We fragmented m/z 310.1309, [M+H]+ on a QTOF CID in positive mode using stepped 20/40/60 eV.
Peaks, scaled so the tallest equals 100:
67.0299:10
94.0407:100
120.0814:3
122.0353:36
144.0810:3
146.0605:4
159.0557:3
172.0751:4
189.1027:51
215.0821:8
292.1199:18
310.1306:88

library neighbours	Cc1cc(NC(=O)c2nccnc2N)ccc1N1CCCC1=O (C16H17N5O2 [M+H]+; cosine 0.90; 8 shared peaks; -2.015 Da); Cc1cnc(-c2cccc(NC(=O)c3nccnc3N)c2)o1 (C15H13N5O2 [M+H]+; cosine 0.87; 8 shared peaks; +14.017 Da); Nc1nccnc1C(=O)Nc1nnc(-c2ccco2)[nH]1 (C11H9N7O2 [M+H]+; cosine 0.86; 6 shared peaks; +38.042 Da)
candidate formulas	C13H24FNO2S2 (+1.2 ppm), C12H23NO6S (-3.2 ppm), C16H15N5O2 (+3.4 ppm), C11H21FN3O4P (-5.7 ppm), C13H21F2NO3S (+8.4 ppm); 32 CHNOPSFCl formulas within 10 ppm
formula	C16H15N5O2
smiles	Cc1coc(-c2cc(NC(=O)c3nccnc3N)ccc2C)n1
